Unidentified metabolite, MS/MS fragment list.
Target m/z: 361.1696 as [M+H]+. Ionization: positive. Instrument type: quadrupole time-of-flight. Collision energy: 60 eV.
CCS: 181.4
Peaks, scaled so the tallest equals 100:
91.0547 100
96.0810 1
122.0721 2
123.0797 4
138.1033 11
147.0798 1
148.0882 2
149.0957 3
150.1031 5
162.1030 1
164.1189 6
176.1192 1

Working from [M+H]+: M = 361.1696 - 1.0073 = 360.1623 Da.
Formula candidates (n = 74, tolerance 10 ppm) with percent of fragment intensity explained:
C16H18F2N8 +0.2 ppm, 100%
C18H24N4O2S +0.9 ppm, 100%
C11H24N10S2 -1.0 ppm, 100%
C13H19F3N8O -3.0 ppm, 100%
C13H25ClN8S +3.3 ppm, 100%
NOTE: C18H24N4O2S and C16H18F2N8 tie on coverage -> reporting C18H24N4O2S (+0.9 ppm, RDBE 9)
Fragment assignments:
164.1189 C9H14N3+, loss of C9H11NO2S
150.1031 C8H12N3+, loss of C10H13NO2S
138.1033 C7H12N3+, loss of C11H13NO2S
91.0547 C7H7+, loss of C11H18N4O2S; benzyl/tropylium
Substructure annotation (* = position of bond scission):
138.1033 *N(*)c1nccc(C(C)C)n1
91.0547 *Cc1ccccc1
Name: 2-(4-phenylmethanesulfonylpiperazin-1-yl)-4-(propan-2-yl)pyrimidine; Formula: C18H24N4O2S; SMILES: c1cnc(N2CCN(S(=O)(=O)Cc3ccccc3)CC2)nc1C(C)C
